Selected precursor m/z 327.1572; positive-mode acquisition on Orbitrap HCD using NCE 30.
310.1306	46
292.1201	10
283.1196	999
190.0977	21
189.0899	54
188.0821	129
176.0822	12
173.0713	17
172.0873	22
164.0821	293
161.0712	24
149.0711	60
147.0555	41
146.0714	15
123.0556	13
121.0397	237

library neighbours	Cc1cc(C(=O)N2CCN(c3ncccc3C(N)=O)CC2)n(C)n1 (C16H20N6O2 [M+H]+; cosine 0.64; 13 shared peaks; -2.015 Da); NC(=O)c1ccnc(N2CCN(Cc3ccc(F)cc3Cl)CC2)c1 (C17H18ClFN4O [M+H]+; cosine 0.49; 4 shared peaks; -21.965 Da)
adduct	[M+H]+
candidate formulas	C15H31ClOS2 (-1.7 ppm), C16H18N6O2 (+2.5 ppm), C10H20F2N6O4 (-4.6 ppm); 21 CHNOPSFCl formulas within 5 ppm
formula	C16H18N6O2
smiles	Cc1ncncc1C(=O)N1CCN(c2ncccc2C(N)=O)CC1
